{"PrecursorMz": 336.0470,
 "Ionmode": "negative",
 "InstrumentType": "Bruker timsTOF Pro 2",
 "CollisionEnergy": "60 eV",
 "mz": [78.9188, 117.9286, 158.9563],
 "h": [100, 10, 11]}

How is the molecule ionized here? [M-H]-. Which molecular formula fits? C13H16BrN5O. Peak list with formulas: 158.9563 C4H4BrN2-, 78.9188 Br-. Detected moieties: amide; pyrrolidine; pyrazole; aryl bromide. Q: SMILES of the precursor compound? Cc1n[nH]c(C(=O)N2CCCC2c2cnn(C)c2)c1Br. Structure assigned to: 4-bromo-3-methyl-5-[2-(1-methyl-1H-pyrazol-4-yl)pyrrolidine-1-carbonyl]-1H-pyrazole.
